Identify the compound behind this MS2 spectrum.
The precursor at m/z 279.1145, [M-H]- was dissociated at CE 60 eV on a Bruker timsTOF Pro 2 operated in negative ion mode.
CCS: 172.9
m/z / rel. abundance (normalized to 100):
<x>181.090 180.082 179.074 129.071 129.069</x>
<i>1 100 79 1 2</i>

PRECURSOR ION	C17H15N2O2-
FORMULA	C17H16N2O2
RDBE	11
GROUPS	amide; benzene ring
SMILES	CC(=O)NCC(=O)Nc1ccc2c(c1)Cc1ccccc1-2
NAME	2-acetamido-N-(9H-fluoren-2-yl)acetamide
